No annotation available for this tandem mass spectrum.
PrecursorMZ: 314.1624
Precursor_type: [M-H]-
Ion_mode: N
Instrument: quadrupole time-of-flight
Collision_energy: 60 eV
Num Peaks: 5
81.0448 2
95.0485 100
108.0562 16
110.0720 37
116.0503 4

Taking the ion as [M-H]-, the neutral mass is 314.1624 + 1.0073 = 315.1697 Da.
Accurate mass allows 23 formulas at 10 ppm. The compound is C16H21N5O2 (+0.5 ppm, 9 rings plus double bonds).
Explained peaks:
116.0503 C8H6N-, loss of C8H14N4O2
110.0720 C5H8N3-, loss of C11H12N2O2
108.0562 C5H6N3-, loss of C11H14N2O2
Substructures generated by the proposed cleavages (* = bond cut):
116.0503 *CNc1cccc(*)c1C
110.0720 *Nc1cc(C)nn1C
108.0562 *Nc1cc(C)nn1C
Structure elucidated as CNC(=O)c1cccc(NCC(=O)Nc2cc(C)nn2C)c1C; its formula is C16H21N5O2.
